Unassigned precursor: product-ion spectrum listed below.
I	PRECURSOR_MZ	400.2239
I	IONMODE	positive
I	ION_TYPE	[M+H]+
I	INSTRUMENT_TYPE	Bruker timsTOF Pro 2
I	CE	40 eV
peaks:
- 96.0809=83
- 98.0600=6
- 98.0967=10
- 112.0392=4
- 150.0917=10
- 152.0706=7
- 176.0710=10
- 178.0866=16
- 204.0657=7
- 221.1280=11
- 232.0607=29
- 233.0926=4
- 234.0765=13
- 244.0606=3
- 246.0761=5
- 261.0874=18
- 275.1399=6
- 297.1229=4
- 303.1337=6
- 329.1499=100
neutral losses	C4H9N (pyrrolidine) to 329.1499
formula	C22H29N3O4
groups	amide, lactam, methoxy, benzene ring, pyrrolidine
smiles	COc1ccc(C(=O)N2CCCC2)cc1NC(=O)C1CC(=O)N(C2CCCC2)C1
